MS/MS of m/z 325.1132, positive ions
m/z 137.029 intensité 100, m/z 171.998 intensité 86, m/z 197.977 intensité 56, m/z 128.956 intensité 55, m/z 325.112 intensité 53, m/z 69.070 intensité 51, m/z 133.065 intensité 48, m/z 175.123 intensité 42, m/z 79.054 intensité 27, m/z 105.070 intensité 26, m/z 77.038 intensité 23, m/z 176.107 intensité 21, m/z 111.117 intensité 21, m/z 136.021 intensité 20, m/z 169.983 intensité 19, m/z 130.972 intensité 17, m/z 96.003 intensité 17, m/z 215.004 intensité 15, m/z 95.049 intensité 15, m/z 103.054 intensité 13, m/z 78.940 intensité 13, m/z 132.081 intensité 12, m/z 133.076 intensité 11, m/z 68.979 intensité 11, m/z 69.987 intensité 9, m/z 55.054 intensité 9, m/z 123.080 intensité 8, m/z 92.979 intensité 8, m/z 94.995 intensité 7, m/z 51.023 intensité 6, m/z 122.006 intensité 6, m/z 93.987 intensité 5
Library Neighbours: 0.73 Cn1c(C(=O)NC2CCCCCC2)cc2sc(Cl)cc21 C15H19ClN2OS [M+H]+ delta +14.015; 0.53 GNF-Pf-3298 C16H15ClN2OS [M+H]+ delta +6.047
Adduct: [M+H]+
Formula: C16H21ClN2OS
Precursor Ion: C16H22ClN2OS+
Fragments: 197.977 C8H5ClNOS+, 171.998 C7H7ClNS+, 169.983 C7H5ClNS+, 137.029 C7H7NS+, 136.021 C7H6NS+, 111.117 C8H15+, 79.054 C6H7+, 69.070 C5H9+
Smiles: CC1CCCC(NC(=O)c2cc3sc(Cl)cc3n2C)C1C
Instrument: Orbitrap ID-X, MSn scans merged into one pseudo-MS2
Collision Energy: merged NCE 20/30/40/60
